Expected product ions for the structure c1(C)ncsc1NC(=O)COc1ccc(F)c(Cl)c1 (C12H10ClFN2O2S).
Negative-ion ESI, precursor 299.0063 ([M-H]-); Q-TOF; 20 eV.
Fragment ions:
strong (>30%): 144.986 241.001 299.006
medium (5-30%): 184.981
weak (<5%): 114.002
